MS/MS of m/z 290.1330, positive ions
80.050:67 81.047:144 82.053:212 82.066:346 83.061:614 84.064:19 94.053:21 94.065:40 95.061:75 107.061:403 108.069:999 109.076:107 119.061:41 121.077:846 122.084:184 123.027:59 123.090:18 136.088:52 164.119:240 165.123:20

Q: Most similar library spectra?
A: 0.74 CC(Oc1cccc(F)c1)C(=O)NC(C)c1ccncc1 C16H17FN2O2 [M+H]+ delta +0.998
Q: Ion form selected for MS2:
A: [M+H]+
Q: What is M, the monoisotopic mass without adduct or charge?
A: 289.1249
Q: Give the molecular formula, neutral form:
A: C15H19N3OS
Q: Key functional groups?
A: tertiary amine, benzene ring, pyrazole
Q: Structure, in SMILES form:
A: Cc1cnn(C2CN(CCS(=O)c3ccccc3)C2)c1
Q: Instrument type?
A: Bruker timsTOF Pro 2
Q: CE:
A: 40 eV
Q: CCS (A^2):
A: 167.3
